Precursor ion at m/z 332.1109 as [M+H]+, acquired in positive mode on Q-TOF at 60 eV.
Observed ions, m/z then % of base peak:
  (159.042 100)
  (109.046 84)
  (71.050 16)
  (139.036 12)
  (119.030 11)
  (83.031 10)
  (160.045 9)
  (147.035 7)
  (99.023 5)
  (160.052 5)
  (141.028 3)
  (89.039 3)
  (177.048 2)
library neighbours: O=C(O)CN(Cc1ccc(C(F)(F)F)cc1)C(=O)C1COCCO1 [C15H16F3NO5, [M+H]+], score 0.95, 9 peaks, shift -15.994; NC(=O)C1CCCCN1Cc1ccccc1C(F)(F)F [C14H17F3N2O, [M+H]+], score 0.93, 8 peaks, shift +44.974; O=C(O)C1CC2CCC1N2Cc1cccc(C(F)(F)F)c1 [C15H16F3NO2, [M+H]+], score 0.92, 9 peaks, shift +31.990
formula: C15H16F3NO4
fragments: 159.042 C8H6F3+; 71.050 C4H7O+
smiles: O=C(O)CN(Cc1ccc(C(F)(F)F)cc1)C(=O)C1CCCO1
